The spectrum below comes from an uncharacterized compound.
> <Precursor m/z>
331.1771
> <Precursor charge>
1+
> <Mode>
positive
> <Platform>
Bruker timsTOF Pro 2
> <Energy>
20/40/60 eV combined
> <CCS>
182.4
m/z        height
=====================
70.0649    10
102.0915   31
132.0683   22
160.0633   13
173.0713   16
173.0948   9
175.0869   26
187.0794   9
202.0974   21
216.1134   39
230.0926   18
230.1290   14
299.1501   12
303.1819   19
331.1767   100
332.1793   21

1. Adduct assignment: [M+H]+
2. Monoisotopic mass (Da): 330.1692
3. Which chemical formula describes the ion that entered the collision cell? C17H23N4O3+
4. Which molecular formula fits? C17H22N4O3
5. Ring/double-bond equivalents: 9
6. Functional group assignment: lactam, methoxy, aniline nitrogen, benzene ring, piperazine
7. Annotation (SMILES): COCCN1CCN(c2nc3ccc(OC)cc3nc2C)CC1=O
